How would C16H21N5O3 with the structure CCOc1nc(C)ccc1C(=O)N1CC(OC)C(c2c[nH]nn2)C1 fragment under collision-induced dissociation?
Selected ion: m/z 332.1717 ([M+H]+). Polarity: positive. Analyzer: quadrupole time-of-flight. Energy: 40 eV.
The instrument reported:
(80.050 : 4)
(92.050 : 3)
(108.045 : 8)
(120.045 : 3)
(136.040 : 100)
(138.056 : 3)
(164.071 : 25)
(169.109 : 2)
